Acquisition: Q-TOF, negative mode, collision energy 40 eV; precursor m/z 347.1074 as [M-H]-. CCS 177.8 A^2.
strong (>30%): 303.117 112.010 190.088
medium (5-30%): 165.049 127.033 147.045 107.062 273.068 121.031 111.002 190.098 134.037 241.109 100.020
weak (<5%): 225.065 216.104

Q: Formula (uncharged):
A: C17H20N2O4S
Q: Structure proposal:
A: COc1ccc(C2CCCN2Cc2nc(C(=O)O)cs2)c(OC)c1
